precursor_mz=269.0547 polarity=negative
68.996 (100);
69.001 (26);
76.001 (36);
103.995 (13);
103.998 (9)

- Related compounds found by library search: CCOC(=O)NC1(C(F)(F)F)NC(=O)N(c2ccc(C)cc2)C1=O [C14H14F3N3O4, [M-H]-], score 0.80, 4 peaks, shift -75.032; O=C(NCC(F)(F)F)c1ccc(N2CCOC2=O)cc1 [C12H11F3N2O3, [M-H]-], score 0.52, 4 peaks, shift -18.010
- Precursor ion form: [M-H]-
- Formula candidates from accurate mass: C8H15ClN2O6 (+0.4 ppm), C12H9F3N2O2 (+1.3 ppm), C9H19ClN2OS2 (-2.8 ppm), C9H10N4O6 (+7.2 ppm), C6H12ClFN6O3 (-8.8 ppm); 32 CHNOPSFCl formulas within 10 ppm
- Provide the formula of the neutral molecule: C12H9F3N2O2
- Deduced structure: O=C(NCC(F)(F)F)c1cc(-c2ccccc2)no1
- Instrument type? Bruker timsTOF Pro 2
- Which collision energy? 60 eV
- Collision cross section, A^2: 158.5
